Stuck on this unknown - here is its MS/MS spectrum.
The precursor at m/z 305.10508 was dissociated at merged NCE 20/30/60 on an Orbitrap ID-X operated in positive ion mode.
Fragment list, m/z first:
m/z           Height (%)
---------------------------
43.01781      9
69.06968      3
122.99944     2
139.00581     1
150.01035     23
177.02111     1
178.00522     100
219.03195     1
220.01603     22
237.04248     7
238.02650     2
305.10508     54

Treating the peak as [M+H]+ leaves a neutral of 305.10508 - 1.0073 = 304.0978 Da.
Only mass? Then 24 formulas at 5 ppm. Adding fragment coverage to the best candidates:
C16H17ClN2O2 -0.2 ppm, 99%
C15H17N2O3P +0.4 ppm, 99%
C14H13FN4O3 +2.1 ppm, 99%
Coverage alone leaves C16H17ClN2O2 and C15H17N2O3P tied. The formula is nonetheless C16H17ClN2O2 (-0.2 ppm, RDBE 9).
How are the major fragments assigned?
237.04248 C11H10ClN2O2+, loss of C5H8
220.01603 C11H7ClNO2+, loss of C5H11N
178.00522 C9H5ClNO+, loss of C7H13NO
150.01035 C8H5ClN+, loss of C8H13NO2
69.06968 C5H9+, loss of C11H9ClN2O2
The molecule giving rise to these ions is Cc1onc(-c2ccccc2Cl)c1C(=O)NC1CCCC1 (C16H17ClN2O2).
